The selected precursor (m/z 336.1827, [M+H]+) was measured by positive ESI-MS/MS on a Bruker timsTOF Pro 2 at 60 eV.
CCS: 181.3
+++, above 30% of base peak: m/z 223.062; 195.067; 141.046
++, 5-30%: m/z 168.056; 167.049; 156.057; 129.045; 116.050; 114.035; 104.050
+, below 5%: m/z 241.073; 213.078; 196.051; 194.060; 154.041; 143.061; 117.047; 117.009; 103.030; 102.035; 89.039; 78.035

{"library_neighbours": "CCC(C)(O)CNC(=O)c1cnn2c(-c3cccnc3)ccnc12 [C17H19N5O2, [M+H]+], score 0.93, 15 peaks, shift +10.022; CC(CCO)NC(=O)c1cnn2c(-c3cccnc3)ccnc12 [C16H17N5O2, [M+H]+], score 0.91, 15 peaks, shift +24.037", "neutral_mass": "335.1746", "candidate_formulas": "C19H21N5O (+2.4 ppm), C15H27ClFN3O2 (-6.4 ppm), C17H31Cl2NO (-8.5 ppm); 26 CHNOPSFCl formulas within 10 ppm", "formula": "C19H21N5O", "fragments": "223.062 C12H7N4O+, 195.067 C11H7N4+, 104.050 C7H6N+", "smiles": "c1ccncc1-c1ccnc2c(C(=O)N3CCCC(C)CC3)cnn12"}
